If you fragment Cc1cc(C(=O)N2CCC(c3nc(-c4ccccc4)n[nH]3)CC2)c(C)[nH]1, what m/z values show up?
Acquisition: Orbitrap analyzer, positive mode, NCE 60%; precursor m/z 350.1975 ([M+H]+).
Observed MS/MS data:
1) 67.054 ... 2 = C5H7+
2) 94.065 ... 3 = C6H8N+
3) 119.085 ... 3
4) 122.060 ... 100 = C7H8NO+
5) 212.118 ... 4 = C13H14N3+
6) 227.129 ... 9 = C13H15N4+
7) 229.145 ... 21 = C13H17N4+
